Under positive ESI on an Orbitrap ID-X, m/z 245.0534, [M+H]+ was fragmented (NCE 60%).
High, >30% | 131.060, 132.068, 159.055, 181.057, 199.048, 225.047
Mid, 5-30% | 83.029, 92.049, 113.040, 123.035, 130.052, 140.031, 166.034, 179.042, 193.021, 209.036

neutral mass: 244.0460
precursor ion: C10H8F3N2O2+
fragments: 225.047 C10H7F2N2O2+, 199.048 C9H6F3N2+, 181.057 C9H7F2N2+
neutral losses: FH (hydrogen fluoride) to 225.047; CH2O2 (formic acid (or H2O + CO)) to 199.048
formula: C10H7F3N2O2
rdbe: 7
groups: carboxylic acid, benzene ring, imidazole, trifluoromethyl
smiles: Cn1c(C(F)(F)F)nc2cc(C(=O)O)ccc21
